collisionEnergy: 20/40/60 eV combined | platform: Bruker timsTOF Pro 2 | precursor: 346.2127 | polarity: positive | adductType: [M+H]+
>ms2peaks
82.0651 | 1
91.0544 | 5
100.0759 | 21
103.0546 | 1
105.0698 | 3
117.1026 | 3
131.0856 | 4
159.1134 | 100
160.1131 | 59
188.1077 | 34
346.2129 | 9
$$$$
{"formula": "C19H27N3O3", "smiles": "CC(=O)NCC1CN(C(=O)C2(c3ccccc3)CCNCC2)CCO1", "name": "N-{[4-(4-phenylpiperidine-4-carbonyl)morpholin-2-yl]methyl}acetamide"}
